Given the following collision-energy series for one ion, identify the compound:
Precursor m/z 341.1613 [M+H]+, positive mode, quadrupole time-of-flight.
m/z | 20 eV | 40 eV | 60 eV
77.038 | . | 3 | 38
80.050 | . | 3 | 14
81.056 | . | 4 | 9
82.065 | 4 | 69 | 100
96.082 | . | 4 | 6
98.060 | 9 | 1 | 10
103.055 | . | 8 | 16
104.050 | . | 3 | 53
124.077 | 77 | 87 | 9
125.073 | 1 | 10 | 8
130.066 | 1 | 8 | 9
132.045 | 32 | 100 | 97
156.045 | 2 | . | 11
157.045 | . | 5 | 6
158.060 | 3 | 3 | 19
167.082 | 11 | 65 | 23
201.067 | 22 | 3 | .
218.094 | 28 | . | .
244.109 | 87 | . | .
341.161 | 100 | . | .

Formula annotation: C18H20N4O3. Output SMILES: n1oc(C)c(C(C)NC(=O)N2CC(Oc3ccc(C#N)cc3)C2)c1C. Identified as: 3-(4-cyanophenoxy)-N-[1-(3,5-dimethyl-1,2-oxazol-4-yl)ethyl]azetidine-1-carboxamide.
